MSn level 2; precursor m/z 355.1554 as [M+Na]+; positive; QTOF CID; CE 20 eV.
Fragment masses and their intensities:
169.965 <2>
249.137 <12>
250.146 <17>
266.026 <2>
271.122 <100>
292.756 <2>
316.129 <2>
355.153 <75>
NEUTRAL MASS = 332.1649
PRECURSOR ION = C17H21FN4NaO2+
FRAGMENTS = 271.122 C14H17FN2NaO+
FORMULA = C17H21FN4O2
RDBE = 9
GROUPS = amide, tertiary amine, benzene ring, piperazine, aryl fluoride
SMILES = c1(C)cc(C(=O)N2CCN(C)C(c3nc(C)no3)C2)cc(C)c1F
